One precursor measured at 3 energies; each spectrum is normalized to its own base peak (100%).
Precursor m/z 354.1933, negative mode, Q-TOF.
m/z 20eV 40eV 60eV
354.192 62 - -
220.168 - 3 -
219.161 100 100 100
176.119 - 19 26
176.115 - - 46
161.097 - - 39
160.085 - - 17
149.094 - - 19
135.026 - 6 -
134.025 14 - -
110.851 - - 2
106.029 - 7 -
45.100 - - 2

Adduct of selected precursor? [M-H]-. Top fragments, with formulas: 219.161 C12H19N4-; 176.119 C10H14N3-; 134.025 C7H4NO2-. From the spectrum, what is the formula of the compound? C19H25N5O2. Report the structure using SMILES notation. CC(C)c1n[nH]c(C2CN(C(=O)Cc3ccc(=O)[nH]c3)CC2C2CC2)n1.
